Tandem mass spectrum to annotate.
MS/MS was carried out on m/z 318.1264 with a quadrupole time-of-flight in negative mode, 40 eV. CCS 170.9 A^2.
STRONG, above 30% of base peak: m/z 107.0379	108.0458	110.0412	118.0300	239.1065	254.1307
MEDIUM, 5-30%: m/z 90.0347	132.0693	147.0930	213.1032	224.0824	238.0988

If [M-H]- is correct, the neutral compound is 318.1264 + 1.0073 = 319.1337 Da.
Formula: C16H18FN3O3, +1.4 ppm, RDBE 9 (one of 44 candidates at 10 ppm).
Major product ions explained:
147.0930 C9H11N2-, loss of C7H6FNO3
118.0300 C7H4NO-, loss of C9H13FN2O2
110.0412 C6H5FN-, loss of C10H12N2O3
108.0458 C6H6NO-, loss of C10H11FN2O2
107.0379 C6H5NO-, loss of C10H12FN2O2
Correct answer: Cc1nn(C)c(C)c1C(C)C(=O)Nc1cc(C(=O)O)ccc1F with formula C16H18FN3O3
